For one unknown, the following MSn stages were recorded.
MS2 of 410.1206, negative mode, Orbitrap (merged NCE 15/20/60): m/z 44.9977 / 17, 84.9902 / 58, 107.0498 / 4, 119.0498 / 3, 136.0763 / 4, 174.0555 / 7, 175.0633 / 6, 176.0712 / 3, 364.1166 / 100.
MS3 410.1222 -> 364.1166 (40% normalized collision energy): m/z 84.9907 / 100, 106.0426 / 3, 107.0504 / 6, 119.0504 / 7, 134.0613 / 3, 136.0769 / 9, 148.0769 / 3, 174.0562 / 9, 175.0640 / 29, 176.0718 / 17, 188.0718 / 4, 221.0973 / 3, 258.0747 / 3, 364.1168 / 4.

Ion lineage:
C20H19F3NO5- -(CH2O2)-> C19H17F3NO3-
How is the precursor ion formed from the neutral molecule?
[M+HCOO]-
Give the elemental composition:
C19H18F3NO3
Tentative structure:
c1(O)cccc(CN(C)C(=O)C2CC2c2ccccc2OC(F)(F)F)c1
